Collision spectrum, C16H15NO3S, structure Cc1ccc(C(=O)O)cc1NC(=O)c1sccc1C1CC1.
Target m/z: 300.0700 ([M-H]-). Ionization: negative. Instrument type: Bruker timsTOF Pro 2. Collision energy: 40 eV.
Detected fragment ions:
High, > 30 %: 123.028 132.045 | Mid, 5–30 %: 122.020 176.035 | Low, ≤ 5 %: 166.034
CCS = 179.7
